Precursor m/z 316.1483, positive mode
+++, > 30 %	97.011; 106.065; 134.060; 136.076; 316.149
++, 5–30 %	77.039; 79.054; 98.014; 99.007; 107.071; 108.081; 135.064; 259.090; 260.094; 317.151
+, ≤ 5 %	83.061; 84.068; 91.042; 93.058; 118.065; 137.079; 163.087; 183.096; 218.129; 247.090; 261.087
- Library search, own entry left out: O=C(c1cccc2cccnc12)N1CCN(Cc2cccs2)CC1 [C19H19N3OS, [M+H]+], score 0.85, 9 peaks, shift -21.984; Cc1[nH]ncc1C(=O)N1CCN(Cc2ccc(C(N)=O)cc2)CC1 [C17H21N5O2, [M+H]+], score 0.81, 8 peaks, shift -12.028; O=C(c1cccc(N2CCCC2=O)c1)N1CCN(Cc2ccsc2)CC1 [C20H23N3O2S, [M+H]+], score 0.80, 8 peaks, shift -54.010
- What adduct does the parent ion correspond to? [M+H]+
- Formula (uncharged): C17H21N3OS
- Which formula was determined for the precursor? C17H22N3OS+
- Note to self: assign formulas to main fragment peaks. 136.076 C8H10NO+, 134.060 C8H8NO+, 108.081 C7H10N+, 106.065 C7H8N+, 97.011 C5H5S+, 84.068 C4H8N2+, 77.039 C6H5+
- Structure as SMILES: Cc1ccc(C(=O)N2CCN(Cc3ccsc3)CC2)c(C)n1
- MS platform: Bruker timsTOF Pro 2
- Collision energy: stepped 20/40/60 eV
- Collision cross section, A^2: 182.8
